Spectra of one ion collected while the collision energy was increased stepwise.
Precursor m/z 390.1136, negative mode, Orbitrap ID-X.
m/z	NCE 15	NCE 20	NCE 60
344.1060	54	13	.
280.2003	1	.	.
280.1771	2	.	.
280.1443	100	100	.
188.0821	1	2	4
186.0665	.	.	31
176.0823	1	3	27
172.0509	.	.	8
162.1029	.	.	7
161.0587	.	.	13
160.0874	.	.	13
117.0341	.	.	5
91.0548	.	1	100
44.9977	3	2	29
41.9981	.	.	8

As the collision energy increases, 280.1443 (C17H18N3O-) gives way to 91.0548 (C7H7-) as the dominant ion.
Which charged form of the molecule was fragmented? [M+HCOO]-
Molecular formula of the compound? C17H19N3O3S
Predicted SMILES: Cc1cc2c(cc1NC(=O)Cc1ccccc1)N(C)S(=O)(=O)N2C
